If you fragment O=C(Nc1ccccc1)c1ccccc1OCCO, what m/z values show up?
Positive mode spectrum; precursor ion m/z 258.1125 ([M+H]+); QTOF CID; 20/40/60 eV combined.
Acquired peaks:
abundant [>30%]: [91.054 [C7H7+],121.029 [C7H5O2+],165.055 [C9H9O3+]]
less abundant [5-30%]: [77.039 [C6H5+],93.034 [C6H5O+],94.065 [C6H8N+],119.050 [C8H7O+],214.087 [C13H12NO2+]]
